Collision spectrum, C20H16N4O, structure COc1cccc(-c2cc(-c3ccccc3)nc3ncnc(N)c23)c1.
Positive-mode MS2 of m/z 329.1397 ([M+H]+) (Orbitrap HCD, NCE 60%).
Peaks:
strong (>30%): 242.0839 259.1104 269.0949 285.1038 302.1290 312.1132 [C20H14N3O+] 313.1086 [C19H13N4O+]
medium (5-30%): 270.0789
